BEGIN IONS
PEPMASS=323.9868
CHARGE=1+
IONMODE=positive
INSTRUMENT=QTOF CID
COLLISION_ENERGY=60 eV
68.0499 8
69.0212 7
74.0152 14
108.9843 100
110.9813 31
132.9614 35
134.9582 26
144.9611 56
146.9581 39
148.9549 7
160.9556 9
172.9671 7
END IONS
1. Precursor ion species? [M+H]+
2. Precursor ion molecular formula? C11H12Cl2NO4S+
3. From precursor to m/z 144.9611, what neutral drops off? C5H9NO4S
4. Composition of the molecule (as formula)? C11H11Cl2NO4S
5. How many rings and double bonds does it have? 6
6. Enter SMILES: O=C(O)C1CCN(S(=O)(=O)c2c(Cl)cccc2Cl)C1
7. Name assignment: 1-(2,6-dichlorobenzenesulfonyl)pyrrolidine-3-carboxylic acid
